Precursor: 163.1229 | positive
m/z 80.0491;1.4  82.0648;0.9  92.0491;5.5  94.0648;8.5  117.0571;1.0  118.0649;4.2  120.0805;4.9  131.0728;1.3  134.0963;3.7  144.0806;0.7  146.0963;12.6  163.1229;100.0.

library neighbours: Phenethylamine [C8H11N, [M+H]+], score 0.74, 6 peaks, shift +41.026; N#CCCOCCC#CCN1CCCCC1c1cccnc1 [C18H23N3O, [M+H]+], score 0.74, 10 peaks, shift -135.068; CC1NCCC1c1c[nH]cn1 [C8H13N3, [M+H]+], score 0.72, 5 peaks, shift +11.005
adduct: [M+H]+
neutral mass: 162.1157
candidate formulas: C10H14N2 (-0.5 ppm)
formula: C10H14N2
precursor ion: C10H15N2+
class: Alkaloids and derivatives
smiles: C1CCCC(c2cccnc2)N1
instrument: Orbitrap ID-X
collision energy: NCE 20
